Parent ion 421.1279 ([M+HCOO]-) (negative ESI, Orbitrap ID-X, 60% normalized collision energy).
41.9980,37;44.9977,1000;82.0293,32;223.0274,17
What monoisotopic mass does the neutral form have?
376.1302
Which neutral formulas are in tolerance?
C16H23ClF2N4S (-0.8 ppm), C18H21ClN4O3 (-1.4 ppm), C11H26ClN4O6P (+4.9 ppm); 65 CHNOPSFCl formulas within 5 ppm
Identify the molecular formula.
C18H21ClN4O3
What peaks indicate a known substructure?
41.9980 = cyanate
Structural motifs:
amide, urea, benzene ring, pyrrolidine, aryl chloride
Can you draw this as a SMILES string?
Cc1cc(C2CCCN2C(=O)CNC(=O)NCc2ccc(Cl)cc2)no1
